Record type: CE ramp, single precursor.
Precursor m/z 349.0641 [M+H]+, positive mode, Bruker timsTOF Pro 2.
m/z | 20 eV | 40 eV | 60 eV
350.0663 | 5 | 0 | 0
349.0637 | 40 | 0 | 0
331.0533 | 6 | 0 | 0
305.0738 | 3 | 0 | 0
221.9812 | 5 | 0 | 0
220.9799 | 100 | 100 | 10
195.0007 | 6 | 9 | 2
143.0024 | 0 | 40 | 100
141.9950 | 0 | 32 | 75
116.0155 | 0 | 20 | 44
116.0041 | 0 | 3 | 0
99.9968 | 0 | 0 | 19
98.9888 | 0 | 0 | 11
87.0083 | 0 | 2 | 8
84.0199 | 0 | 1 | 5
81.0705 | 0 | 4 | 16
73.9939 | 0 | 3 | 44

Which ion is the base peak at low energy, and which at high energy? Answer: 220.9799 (C4H5N4O3S2+) and 143.0024 (C3H3N4OS+), respectively.
fragments: 220.9799 C4H5N4O3S2+; 143.0024 C3H3N4OS+; 99.9968 C2H2N3S+; 81.0705 C6H9+
formula: C11H16N4O5S2
smiles: CS(=O)(=O)Nc1nnc(NC(=O)C(C(=O)O)C2CCCC2)s1
